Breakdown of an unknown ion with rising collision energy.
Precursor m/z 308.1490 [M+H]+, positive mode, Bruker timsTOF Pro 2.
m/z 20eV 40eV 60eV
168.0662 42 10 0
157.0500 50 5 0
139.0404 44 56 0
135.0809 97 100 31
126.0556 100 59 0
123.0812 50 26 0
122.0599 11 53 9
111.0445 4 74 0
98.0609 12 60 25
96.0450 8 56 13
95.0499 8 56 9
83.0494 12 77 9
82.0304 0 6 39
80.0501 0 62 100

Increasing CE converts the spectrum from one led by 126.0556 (C6H8NO2+) to one led by 80.0501 (C5H6N+).
FRAGMENTS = 168.0662 C8H10NO3+; 157.0500 C7H9O4+; 139.0404 C7H7O3+; 135.0809 C9H11O+; 126.0556 C6H8NO2+; 123.0812 C8H11O+; 122.0599 C7H8NO+; 111.0445 C6H7O2+
FORMULA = C16H21NO5
SMILES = CC1(C)CN(C(=O)C2=CC(O)C(O)C(O)C2)C1c1ccco1
